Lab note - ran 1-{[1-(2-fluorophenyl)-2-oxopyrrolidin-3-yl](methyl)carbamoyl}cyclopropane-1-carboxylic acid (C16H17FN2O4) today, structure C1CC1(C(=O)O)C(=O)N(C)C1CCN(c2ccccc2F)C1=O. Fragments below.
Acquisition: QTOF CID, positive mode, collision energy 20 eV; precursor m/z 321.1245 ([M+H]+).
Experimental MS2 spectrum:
>30% at m/z 209.1092; 303.1147.
5-30% at m/z 97.0288; 113.0241; 207.0929; 235.0877; 321.1246.
<5% at m/z 124.0567; 181.1147; 259.1241.
CCS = 168.5
